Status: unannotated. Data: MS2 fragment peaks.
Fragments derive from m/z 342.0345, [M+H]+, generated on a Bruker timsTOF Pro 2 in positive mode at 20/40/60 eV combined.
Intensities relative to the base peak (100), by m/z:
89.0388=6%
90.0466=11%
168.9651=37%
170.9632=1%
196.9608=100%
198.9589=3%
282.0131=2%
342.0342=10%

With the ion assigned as [M+H]+, the free molecule has mass 342.0345 - 1.0073 = 341.0272.
Elemental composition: C14H16BrNO4, +2.8 ppm, RDBE 7.
Fragment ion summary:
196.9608 C8H6BrO+, loss of C6H11NO3
168.9651 C7H6Br+, loss of C7H11NO4
90.0466 C7H6+, loss of C7H11BrNO4
89.0388 C7H5+, loss of C7H12BrNO4
Substructures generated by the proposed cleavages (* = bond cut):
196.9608 *C(=O)c1ccc(Br)c(C)c1
168.9651 *c1ccc(Br)c(C)c1
90.0466 *c1ccc(*)c(C)c1
89.0388 *c1ccc(*)c(C)c1
Identified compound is methyl 4-(4-bromo-3-methylbenzoyl)morpholine-2-carboxylate; C14H16BrNO4; COC(=O)C1CN(C(=O)c2ccc(Br)c(C)c2)CCO1
